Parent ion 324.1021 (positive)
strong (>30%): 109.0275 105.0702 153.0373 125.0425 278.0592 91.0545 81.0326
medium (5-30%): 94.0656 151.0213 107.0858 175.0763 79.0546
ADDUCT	[M+H]+
FORMULA	C14H17N3O4S
SMILES	CCOC(=O)c1cc(NS(=O)(=O)c2cc(C)ccc2C)[nH]n1
INSTRUMENT	Bruker timsTOF Pro 2
COLLISION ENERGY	40 eV
CCS	178.3
